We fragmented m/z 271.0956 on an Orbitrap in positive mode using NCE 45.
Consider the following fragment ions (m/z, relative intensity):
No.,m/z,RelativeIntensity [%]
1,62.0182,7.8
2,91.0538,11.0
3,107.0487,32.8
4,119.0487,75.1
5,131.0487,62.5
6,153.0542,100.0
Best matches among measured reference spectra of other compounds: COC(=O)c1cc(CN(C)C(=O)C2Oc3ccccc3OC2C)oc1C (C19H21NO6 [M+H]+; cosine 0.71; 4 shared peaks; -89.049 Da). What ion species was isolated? [M+H-H2O]+. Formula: C16H16O5. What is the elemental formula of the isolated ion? C16H15O4+. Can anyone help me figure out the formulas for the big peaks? 153.0542 C8H9O3+, 131.0487 C9H7O+, 119.0487 C8H7O+, 107.0487 C7H7O+, 91.0538 C7H7+. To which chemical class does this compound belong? Linear 1,3-diarylpropanoids. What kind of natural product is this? Shikimates and Phenylpropanoids; Flavonoids; Chalcones. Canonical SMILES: COc1cc(O)cc(O)c1CCC(=O)c1ccc(O)cc1. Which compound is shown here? Loureirin D. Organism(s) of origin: Dracaena cochinchinensis.
